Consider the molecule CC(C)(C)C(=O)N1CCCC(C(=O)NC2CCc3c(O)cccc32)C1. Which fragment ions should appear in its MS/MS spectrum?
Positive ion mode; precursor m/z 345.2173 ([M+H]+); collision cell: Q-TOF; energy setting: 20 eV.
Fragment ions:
mz,intensity,formula
213.160,999,C11H21N2O2+
196.134,301,C11H18NO2+
133.066,289,C9H9O+
345.218,222,C20H29N2O3+
111.093,42,C6H11N2+
129.103,25,C6H13N2O+
CCS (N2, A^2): 188.5
